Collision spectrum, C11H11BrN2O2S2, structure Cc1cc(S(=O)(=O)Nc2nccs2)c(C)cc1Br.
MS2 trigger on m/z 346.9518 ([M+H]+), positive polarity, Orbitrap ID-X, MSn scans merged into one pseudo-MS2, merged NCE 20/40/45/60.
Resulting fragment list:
Big peaks (>30%) | 57.9871	78.0463	100.0088 [C3H4N2S+]	104.0618 [C8H8+]	182.9805 [C8H8Br+]	346.9516 [C11H12BrN2O2S2+]
Mid-size peaks (5-30%) | 103.0541 [C8H7+]	210.9868
